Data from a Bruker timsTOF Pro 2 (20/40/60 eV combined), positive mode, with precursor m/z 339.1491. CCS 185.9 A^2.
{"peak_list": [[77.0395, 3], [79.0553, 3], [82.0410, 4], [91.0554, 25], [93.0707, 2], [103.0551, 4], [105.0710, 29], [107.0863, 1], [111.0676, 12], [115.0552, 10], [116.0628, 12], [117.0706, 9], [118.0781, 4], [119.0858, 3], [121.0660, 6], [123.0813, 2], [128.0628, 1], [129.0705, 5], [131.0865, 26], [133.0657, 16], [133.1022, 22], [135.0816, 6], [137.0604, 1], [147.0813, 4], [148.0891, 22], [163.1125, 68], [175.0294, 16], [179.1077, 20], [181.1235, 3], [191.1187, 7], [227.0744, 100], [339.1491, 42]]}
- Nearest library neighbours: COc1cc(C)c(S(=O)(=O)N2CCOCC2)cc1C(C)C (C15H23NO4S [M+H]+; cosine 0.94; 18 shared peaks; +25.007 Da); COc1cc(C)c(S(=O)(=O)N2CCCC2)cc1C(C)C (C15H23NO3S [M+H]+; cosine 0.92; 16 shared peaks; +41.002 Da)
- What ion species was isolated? [M+H]+
- What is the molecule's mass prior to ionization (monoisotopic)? 338.1413
- Candidate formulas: C15H22N4O3S (+1.7 ppm), C16H15FN8 (+4.3 ppm), C12H21ClF2N6O (-4.5 ppm), C12H20F2N4O5 (+4.9 ppm); 53 CHNOPSFCl formulas within 10 ppm
- Give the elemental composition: C15H22N4O3S
- Propose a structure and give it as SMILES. COc1cc(C)c(S(=O)(=O)N(C)Cc2nnc[nH]2)cc1C(C)C
